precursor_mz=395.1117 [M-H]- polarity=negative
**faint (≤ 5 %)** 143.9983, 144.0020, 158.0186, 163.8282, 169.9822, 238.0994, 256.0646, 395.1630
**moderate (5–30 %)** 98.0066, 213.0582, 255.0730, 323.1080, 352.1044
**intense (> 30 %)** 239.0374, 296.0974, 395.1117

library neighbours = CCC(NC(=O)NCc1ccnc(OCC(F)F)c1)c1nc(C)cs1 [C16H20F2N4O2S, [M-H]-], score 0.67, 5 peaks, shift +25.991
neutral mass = 396.1187
candidate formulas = C10H24Cl2F2N8S (0.0 ppm), C18H22ClFN4OS (+0.7 ppm), C23H19ClF2N2 (-3.8 ppm), C18H27ClF2OS2 (+7.5 ppm); 175 CHNOPSFCl formulas within 10 ppm
formula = C18H22ClFN4OS
fragments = 296.0974 C14H16ClFN3O-, 158.0186 C7H6ClFN-, 144.0020 C6H4ClFN-, 98.0066 C4H4NS-
smiles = Cc1cnc(C(C)(C)NC(=O)NC2CCN(c3ccc(Cl)c(F)c3)C2)s1
instrument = Bruker timsTOF Pro 2
collision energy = 20 eV
ccs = 196.4
